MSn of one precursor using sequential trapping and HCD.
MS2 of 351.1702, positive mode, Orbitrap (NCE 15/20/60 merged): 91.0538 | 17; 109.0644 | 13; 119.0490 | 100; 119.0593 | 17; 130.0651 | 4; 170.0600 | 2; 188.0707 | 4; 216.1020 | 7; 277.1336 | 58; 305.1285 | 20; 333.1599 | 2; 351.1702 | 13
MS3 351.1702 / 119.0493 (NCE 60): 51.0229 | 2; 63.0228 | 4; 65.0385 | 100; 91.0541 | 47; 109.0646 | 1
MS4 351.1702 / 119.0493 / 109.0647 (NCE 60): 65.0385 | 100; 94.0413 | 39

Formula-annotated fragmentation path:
C21H23N2O3+, minus C13H16N2O2 gives C8H7O+
adduct	[M+H]+
formula	C21H22N2O3
class	Benzenoids > Benzene and substituted derivatives > Benzoic acids and derivatives
smiles	c1(C(=O)NC(Cc2c[nH]c3ccccc23)C(=O)OCC)ccc(C)cc1
